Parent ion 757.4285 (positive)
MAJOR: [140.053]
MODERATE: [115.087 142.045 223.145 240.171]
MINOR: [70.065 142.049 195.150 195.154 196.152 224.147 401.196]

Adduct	[2M+H]+
Formula	C19H30N4O2S
Fragments	240.171 C12H22N3O2+, 195.150 C11H19N2O+, 140.053 C7H10NS+, 115.087 C5H11N2O+, 70.065 C4H8N+
Smiles	Cc1nc(C)c(C(C)NC(=O)C2CCCN2C(=O)NC2CCCCC2)s1
Instrument	Bruker timsTOF Pro 2
Collision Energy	60 eV
